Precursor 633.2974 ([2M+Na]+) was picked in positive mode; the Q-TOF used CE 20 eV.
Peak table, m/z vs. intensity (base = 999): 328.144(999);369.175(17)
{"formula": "C16H20FN3O2"}
